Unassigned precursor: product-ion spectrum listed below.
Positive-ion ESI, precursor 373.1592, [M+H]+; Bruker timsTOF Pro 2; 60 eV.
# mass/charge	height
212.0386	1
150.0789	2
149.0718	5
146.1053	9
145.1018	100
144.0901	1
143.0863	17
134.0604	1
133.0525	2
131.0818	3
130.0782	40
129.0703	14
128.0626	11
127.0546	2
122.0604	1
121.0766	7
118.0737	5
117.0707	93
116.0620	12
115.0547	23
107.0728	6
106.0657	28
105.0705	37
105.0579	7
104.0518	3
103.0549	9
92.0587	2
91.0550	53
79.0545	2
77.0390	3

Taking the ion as [M+H]+, the neutral mass is 373.1592 - 1.0073 = 372.1519 Da.
Mass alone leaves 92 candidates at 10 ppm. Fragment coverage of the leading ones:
C17H25FN2O4S 0.0 ppm, 100%
C15H19F3N6O2 -0.6 ppm, 100%
C16H23F2N4O2P -2.0 ppm, 100%
C20H24N2O3S +3.1 ppm, 100%
C16H24N2O8 -3.6 ppm, 99%
Fragment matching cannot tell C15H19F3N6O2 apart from C20H24N2O3S; the correct formula is C20H24N2O3S (+3.1 ppm, RDBE 10).
Fragment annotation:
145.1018 C11H13+, loss of C9H12N2O3S
130.0782 C10H10+, loss of C10H15N2O3S
117.0707 C9H9+, loss of C11H16N2O3S
105.0705 C8H9+, loss of C12H16N2O3S
91.0550 C7H7+, loss of C13H18N2O3S; benzyl/tropylium
Annotated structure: N-(3,3-dimethyl-2,3-dihydro-1H-inden-1-yl)-3-methanesulfonamido-4-methylbenzamide (C20H24N2O3S), Cc1ccc(C(=O)NC2CC(C)(C)c3ccccc32)cc1NS(C)(=O)=O
